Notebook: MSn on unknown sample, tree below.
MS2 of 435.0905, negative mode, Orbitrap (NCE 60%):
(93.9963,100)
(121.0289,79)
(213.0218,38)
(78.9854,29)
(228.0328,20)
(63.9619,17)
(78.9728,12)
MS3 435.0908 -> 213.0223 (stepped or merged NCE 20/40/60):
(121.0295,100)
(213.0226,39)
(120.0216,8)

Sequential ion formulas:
C16H23N2O8S2- -(C7H14N2O4S)-> C9H9O4S-
Adduct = [M+HCOO]-
Formula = C15H22N2O6S2
Smiles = C1CCN(S(=O)(=O)c2cccc(C(=O)OCC)c2)CC1NS(C)(=O)=O
